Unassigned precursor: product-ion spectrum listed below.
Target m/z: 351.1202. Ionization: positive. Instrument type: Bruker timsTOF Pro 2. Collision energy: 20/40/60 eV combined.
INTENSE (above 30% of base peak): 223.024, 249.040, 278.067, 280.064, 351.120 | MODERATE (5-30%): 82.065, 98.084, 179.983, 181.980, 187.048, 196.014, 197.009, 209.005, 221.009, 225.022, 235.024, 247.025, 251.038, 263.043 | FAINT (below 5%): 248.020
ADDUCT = [M+H]+
PRECURSOR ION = C14H19ClF3N4O+
FORMULA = C14H18ClF3N4O
RDBE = 6
GROUPS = amide, tertiary amine, pyridine, piperazine, trifluoromethyl, aryl chloride
SMILES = CCNC(=O)CN1CCN(c2ncc(C(F)(F)F)cc2Cl)CC1
